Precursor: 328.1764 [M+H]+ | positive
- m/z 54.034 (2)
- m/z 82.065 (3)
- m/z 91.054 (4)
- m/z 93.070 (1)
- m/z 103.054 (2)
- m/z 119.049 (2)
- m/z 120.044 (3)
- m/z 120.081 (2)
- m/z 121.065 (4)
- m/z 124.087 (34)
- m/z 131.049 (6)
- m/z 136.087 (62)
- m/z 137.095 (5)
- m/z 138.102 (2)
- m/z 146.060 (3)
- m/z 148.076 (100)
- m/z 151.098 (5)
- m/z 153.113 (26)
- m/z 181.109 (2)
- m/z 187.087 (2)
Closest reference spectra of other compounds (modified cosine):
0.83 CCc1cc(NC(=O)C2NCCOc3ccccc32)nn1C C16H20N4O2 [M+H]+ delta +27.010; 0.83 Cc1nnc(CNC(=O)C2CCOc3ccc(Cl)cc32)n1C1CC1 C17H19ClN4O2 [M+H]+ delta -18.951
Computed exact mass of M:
327.1695
Elemental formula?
C17H21N5O2
Please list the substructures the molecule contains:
amide; secondary amine; benzene ring
Assigned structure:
O=C(NCc1nnc2n1CCCC2)C1NCCOc2ccccc21
Instrument:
Orbitrap ID-X
Energy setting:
NCE 60
